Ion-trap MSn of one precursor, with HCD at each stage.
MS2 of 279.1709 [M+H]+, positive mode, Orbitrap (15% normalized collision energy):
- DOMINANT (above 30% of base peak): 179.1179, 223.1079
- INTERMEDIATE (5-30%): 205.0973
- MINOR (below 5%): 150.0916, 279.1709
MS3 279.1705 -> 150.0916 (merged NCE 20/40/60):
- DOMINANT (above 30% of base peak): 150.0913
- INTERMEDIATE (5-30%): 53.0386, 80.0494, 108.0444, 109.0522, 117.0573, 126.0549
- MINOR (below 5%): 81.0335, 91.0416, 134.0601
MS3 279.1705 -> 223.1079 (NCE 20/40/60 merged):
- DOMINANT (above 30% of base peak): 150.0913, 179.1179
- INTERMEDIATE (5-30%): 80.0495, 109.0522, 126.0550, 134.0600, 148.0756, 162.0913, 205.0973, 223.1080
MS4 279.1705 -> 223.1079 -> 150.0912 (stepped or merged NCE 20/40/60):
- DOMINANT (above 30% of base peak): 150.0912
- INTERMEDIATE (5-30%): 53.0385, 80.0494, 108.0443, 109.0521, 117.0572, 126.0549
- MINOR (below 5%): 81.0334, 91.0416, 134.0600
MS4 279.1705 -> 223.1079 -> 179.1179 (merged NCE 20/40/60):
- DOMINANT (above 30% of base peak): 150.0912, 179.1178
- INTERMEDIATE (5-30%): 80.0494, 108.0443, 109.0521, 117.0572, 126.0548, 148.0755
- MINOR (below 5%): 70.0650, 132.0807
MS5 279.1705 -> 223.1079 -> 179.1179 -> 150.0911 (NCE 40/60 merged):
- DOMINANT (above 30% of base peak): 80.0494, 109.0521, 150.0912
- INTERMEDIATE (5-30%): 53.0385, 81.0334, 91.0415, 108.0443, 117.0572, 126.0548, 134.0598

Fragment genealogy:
C15H23N2O3+ -(C6H11NO2)-> C9H12NO+
C15H23N2O3+ -(C4H8)-> C11H15N2O3+ -(C2H3NO2)-> C9H12NO+
C15H23N2O3+ -(C4H8)-> C11H15N2O3+ -(CO2)-> C10H15N2O+ -(CH3N)-> C9H12NO+
1. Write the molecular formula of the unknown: C15H22N2O3
2. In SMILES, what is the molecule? CC(C)(C)OC(=O)N1CCCC(c2cccc(=O)[nH]2)C1
